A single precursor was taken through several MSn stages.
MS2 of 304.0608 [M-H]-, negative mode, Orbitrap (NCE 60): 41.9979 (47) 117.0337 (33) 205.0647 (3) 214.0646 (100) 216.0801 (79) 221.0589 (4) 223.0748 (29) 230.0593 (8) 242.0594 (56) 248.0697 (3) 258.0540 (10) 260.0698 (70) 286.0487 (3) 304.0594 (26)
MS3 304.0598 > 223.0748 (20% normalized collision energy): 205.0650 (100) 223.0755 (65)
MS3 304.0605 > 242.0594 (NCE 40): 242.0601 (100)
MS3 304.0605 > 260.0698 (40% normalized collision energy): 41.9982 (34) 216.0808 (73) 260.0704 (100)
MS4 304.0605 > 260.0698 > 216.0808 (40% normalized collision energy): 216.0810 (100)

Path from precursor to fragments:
C18H10NO4- -(CH2O3)-> C17H8NO-
C18H10NO4- -(CO2)-> C17H10NO2- -(CO2)-> C16H10N-
- Composition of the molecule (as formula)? C18H11NO4
- Predicted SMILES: O=C1NC(=O)c2c(O)c(-c3ccccc3)c(O)c3cccc1c23
